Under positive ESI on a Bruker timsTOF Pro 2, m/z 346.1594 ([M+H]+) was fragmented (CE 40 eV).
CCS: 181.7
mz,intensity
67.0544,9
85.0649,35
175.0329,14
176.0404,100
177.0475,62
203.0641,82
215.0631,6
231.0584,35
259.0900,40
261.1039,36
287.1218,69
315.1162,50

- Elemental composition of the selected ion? C18H24N3O2S+
- Empirical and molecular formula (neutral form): C18H23N3O2S
- Degrees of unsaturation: 9
- Can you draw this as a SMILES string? c1ccc(-c2cnc(SC(C)C(=O)NC)n2CC2CCCO2)cc1
